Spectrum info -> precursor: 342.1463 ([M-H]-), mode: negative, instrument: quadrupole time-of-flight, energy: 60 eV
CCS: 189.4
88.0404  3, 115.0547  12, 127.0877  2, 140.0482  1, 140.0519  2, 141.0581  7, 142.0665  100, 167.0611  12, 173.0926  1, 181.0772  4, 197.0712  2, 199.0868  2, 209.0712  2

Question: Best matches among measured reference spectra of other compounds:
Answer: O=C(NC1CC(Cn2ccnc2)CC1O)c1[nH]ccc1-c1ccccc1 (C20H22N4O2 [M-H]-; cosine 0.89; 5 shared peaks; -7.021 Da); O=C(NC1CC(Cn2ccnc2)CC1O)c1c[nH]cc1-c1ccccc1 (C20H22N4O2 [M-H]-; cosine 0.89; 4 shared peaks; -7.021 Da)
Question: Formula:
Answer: C18H21N3O4
Question: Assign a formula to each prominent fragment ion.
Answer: 181.0772 C12H9N2-; 167.0611 C11H7N2-; 142.0665 C10H8N-; 141.0581 C10H7N-
Question: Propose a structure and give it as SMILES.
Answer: CN(CC(=O)O)C1CN(C(=O)c2ccc(-c3ccccc3)[nH]2)CC1O
